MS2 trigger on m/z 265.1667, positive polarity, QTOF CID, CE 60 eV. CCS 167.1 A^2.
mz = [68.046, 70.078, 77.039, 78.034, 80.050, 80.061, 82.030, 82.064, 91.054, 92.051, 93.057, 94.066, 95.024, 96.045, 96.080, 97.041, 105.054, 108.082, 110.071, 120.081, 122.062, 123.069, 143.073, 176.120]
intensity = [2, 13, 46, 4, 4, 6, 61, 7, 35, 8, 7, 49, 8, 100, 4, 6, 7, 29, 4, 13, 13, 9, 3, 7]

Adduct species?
[M+H]+
Neutral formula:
C13H20N4O2
Contained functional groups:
alcohol
Structural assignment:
CC(C)(C)c1nc(Cn2cc(CCCO)nn2)co1
